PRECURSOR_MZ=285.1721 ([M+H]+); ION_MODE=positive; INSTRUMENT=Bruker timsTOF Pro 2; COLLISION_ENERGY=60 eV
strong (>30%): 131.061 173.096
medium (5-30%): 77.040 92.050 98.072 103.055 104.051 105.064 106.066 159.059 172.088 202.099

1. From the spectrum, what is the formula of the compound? C16H20N4O
2. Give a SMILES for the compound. O=C(c1ccc(-n2nc(C)nc2C)cc1)N1CCCCC1
